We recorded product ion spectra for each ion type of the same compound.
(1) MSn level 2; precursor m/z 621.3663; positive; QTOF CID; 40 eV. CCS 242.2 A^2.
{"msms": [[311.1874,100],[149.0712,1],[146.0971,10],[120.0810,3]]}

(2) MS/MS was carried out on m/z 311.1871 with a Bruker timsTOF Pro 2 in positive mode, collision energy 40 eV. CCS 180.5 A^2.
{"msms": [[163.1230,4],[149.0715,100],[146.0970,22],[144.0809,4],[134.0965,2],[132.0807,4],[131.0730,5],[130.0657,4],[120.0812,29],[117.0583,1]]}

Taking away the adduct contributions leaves 310.1795 from 621.3663 as [2M+H]+, 310.1798 from 311.1871 as [M+H]+.
What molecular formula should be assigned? C18H22N4O
Formula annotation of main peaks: from the [M+H]+ precursor, 149.0715 C8H9N2O+, 146.0970 C10H12N+, 132.0807 C9H10N+, 131.0730 C9H9N+, 120.0812 C8H10N+
Can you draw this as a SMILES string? O=C(c1[nH]nc2c1CCCC2)N1CCCC(c2ccncc2)C1
